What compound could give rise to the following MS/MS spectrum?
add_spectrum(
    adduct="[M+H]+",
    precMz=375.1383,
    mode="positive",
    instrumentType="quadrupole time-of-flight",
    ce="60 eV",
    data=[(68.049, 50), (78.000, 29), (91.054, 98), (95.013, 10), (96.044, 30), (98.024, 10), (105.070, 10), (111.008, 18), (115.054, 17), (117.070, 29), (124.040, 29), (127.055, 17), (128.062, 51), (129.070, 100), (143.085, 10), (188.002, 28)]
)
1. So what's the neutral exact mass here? 374.1300
2. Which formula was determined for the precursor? C19H23N2O4S+
3. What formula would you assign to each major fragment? 129.070 C10H9+; 128.062 C10H8+; 91.054 C7H7+
4. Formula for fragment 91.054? C7H7+
5. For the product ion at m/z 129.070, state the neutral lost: C9H14N2O4S
6. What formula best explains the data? C19H22N2O4S
7. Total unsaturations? 10
8. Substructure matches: amide; sulfonamide; benzene ring; furan
9. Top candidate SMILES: C12CCCCC1(c1ccccc1)N(C(=O)c1ccc(S(=O)(=O)NC)o1)C2
10. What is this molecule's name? N-methyl-5-{6-phenyl-7-azabicyclo[4.2.0]octane-7-carbonyl}furan-2-sulfonamide
